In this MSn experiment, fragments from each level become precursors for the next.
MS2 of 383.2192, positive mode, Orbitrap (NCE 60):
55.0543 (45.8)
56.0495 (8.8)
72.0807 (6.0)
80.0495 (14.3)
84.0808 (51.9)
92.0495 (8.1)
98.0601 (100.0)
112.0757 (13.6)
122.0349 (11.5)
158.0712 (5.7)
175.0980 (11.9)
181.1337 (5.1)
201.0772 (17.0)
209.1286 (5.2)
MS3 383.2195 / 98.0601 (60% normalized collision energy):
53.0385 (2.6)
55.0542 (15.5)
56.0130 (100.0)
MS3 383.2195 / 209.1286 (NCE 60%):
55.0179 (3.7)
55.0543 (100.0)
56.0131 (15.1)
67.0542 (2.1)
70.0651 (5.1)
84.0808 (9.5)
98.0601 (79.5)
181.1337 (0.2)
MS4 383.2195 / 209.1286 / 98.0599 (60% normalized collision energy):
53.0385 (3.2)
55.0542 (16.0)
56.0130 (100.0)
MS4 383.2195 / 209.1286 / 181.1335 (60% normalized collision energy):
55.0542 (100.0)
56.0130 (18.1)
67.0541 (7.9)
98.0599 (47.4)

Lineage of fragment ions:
C20H27N6O2+, minus C15H19N5O gives C5H8NO+
C20H27N6O2+, minus C9H10N4 gives C11H17N2O2+, minus C6H9NO gives C5H8NO+
C20H27N6O2+, minus C9H10N4 gives C11H17N2O2+, minus CO gives C10H17N2O+
adduct	[M+H]+
formula	C20H26N6O2
smiles	O=C(Nc1cnn(Cc2ccncc2)c1)C1CCCN(C(=O)N2CCCC2)C1
